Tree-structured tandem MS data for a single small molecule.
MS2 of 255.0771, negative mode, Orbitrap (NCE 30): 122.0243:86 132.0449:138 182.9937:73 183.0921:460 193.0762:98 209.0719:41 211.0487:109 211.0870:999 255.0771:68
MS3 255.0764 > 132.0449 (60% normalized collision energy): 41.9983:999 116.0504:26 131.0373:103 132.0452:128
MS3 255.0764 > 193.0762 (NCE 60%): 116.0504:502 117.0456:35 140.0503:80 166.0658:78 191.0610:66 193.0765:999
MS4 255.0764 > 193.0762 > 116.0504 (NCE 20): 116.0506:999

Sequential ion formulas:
C14H11N2O3- -(C6H5NO2)-> C8H6NO-
C14H11N2O3- -(CH2O3)-> C13H9N2- -(C5H3N)-> C8H6N-
{"adduct": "[M-H]-", "formula": "C14H12N2O3", "name": "3-methyl-2-(pyridine-4-amido)benzoic acid", "smiles": "Cc1cccc(C(=O)O)c1NC(=O)c1ccncc1"}
